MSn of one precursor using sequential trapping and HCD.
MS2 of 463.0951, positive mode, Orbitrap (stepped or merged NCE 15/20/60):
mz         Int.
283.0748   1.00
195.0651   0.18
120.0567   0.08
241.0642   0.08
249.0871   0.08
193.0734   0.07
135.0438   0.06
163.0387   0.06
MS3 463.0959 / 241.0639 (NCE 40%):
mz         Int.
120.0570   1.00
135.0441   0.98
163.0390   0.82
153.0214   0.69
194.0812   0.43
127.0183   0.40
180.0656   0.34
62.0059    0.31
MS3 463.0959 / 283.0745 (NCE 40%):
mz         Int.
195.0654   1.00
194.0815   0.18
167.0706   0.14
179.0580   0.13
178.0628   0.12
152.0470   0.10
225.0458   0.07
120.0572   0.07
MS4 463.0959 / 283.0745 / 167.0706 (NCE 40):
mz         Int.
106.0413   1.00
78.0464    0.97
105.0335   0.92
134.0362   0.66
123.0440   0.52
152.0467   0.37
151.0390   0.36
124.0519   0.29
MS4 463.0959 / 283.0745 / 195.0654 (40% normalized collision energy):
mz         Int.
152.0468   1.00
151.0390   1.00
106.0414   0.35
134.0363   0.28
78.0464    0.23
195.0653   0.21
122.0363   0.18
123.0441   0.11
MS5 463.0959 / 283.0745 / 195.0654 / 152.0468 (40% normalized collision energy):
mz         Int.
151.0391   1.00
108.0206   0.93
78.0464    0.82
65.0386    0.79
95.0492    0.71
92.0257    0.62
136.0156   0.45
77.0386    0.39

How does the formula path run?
C19H20ClN6O4S+, minus C9H7ClN4O gives C10H13N2O3S+
Q: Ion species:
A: [M+H]+
Q: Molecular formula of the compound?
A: C19H19ClN6O4S
Q: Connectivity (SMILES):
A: c1cc(Cl)ccc1-n1nnnc1SCC(=O)NN=Cc1ccc(OC)c(OC)c1OC
